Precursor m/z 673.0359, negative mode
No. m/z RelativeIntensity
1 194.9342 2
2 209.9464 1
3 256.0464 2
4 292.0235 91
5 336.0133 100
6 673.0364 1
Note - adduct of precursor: [2M-H]-
Neutral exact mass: 337.0209
Composition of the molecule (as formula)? C12H16ClNO4S2
Molecular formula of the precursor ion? C24H31Cl2N2O8S4-
Q: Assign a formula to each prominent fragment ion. 336.0133 C12H15ClNO4S2-, 292.0235 C11H15ClNO2S2-
Annotated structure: CCC1C(C(=O)O)CCN1S(=O)(=O)c1cc(C)c(Cl)s1
Which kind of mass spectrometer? Bruker timsTOF Pro 2
Energy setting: 20/40/60 eV combined
CCS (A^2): 233.9
